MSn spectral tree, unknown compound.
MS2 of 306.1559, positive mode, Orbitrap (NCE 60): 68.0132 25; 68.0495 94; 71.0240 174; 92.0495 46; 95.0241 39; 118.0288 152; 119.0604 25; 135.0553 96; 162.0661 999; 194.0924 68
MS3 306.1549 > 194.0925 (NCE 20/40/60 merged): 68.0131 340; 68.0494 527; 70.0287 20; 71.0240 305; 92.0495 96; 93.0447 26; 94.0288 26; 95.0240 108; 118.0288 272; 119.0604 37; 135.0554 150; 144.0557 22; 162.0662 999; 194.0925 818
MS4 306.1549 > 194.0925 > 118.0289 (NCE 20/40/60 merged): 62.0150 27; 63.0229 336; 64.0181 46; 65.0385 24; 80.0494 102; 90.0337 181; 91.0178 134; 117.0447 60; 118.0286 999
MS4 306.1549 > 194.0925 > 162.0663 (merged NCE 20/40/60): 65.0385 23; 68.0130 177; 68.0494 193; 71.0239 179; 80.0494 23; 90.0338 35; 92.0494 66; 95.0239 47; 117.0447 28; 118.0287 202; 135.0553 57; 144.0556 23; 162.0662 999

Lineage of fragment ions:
C14H20N5O3+ -(C5H8N2O)-> C9H12N3O2+ -(C2H8N2O)-> C7H4NO+
C14H20N5O3+ -(C5H8N2O)-> C9H12N3O2+ -(CH4O)-> C8H8N3O+
How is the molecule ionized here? [M+H]+
Candidate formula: C14H19N5O3
Any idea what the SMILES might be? CCOc1cc(N2CC(OC)CC2c2nnc(C)o2)ncn1
